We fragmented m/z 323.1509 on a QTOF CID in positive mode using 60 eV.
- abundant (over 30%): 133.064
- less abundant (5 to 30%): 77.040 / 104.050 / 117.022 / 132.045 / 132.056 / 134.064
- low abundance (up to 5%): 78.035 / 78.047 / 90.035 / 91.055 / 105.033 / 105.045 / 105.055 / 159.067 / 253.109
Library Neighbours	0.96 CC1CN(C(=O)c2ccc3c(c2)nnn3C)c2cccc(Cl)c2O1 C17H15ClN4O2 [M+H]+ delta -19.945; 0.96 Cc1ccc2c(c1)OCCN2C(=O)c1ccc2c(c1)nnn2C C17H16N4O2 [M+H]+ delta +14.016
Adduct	[M+H]+
Neutral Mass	322.1430
Formula	C18H18N4O2
Precursor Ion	C18H19N4O2+
Smiles	Cc1ccc2c(c1)OC(C)CN2C(=O)c1ccc2c(c1)nnn2C
